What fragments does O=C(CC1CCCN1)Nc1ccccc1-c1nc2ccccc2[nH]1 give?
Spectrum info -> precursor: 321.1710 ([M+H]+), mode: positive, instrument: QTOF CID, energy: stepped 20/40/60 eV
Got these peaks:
strong, above 30% of base peak:
210.1029 [C13H12N3+]
medium, 5-30%:
70.0658 [C4H8N+], 252.1135 [C15H14N3O+], 321.1714 [C19H21N4O+]
weak, below 5%:
92.0500 [C6H6N+], 234.1029 [C15H12N3+]
